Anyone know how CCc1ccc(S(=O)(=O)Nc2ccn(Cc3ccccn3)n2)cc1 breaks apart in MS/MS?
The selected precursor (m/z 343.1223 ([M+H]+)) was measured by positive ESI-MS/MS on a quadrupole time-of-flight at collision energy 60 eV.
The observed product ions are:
peak_mz | 93.058 | 92.050 | 96.056 | 131.060 | 65.039 | 78.034 | 156.055 | 79.042 | 173.082
Rel. Int. | 1000 | 399 | 88 | 58 | 54 | 26 | 22 | 21 | 20
ann | C6H7N+ | C6H6N+ | C4H6N3+ | - | - | C5H4N+ | C9H6N3+ | C5H5N+ | C9H9N4+
